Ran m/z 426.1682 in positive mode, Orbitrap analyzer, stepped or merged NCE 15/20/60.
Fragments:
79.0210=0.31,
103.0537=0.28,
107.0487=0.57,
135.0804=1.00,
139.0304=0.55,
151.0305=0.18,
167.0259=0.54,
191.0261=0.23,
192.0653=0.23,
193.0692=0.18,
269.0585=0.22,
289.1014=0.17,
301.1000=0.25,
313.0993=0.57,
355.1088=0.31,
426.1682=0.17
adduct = [M+NH4]+
precursor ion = C21H29ClNO6+
formula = C21H25ClO6
rdbe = 9
groups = alcohol, benzene ring, aryl chloride
name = Dapagliflozin
smiles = CCOc1ccc(Cc2cc(C3OC(CO)C(O)C(O)C3O)ccc2Cl)cc1
